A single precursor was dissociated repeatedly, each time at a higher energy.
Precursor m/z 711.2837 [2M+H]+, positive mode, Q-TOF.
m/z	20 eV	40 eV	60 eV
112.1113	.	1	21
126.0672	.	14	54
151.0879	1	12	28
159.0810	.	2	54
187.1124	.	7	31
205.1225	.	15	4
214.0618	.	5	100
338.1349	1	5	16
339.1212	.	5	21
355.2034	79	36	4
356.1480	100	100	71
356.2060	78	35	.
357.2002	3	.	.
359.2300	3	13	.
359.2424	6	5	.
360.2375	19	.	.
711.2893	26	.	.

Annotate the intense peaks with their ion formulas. 339.1212 C16H15N6O3+; 214.0618 C11H8N3O2+; 126.0672 C5H8N3O+. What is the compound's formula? C16H17N7O3. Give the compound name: N3-[3-(5-oxo-2,5-dihydro-1H-1,2,4-triazol-3-yl)propyl]-1-phenyl-1H-pyrazole-3,5-dicarboxamide. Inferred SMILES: NC(=O)c1cc(C(=O)NCCCc2nc(=O)[nH][nH]2)nn1-c1ccccc1.
